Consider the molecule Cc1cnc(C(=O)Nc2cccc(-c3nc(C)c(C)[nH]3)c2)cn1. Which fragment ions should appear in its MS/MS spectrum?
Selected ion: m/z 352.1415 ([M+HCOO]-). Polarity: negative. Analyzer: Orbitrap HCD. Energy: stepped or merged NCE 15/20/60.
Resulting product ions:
intense, >30%: 212.0831 [C12H10N3O-],306.1358 [C17H16N5O-]
moderate, 5-30%: 44.9978
faint, <5%: 41.9982 [CNO-],93.0457 [C5H5N2-],145.0273,169.0770 [C11H9N2-],224.0505,266.0840
